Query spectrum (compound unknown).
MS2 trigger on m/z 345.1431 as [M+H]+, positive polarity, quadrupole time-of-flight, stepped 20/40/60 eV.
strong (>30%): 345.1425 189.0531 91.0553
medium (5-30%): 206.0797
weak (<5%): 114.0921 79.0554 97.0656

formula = C16H19F3N2O3
smiles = O=C(NCc1ccccc1OCC(F)(F)F)NC1CC2CCC1O2
